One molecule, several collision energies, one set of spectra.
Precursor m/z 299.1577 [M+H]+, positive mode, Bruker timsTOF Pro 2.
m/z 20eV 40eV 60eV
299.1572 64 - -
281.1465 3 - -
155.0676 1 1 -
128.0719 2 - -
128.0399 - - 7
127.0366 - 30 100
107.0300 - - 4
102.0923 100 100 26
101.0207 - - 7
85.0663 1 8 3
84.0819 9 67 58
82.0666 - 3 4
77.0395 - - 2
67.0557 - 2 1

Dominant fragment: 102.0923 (C5H12NO+) at low energy, 127.0366 (C7H5F2+) at high energy.
Assigned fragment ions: 127.0366 C7H5F2+; 102.0923 C5H12NO+; 84.0819 C5H10N+. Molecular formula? C15H20F2N2O2. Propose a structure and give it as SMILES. CC(CNC(=O)N1CCCC1CO)c1ccc(F)c(F)c1.
